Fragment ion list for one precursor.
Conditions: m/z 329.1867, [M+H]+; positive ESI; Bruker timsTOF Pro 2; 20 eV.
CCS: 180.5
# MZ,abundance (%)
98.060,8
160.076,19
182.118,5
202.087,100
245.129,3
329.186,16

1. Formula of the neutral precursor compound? C19H24N2O3
2. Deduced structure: O=C1CCc2ccccc2N1CCC(=O)N1CCOCC1C1CC1
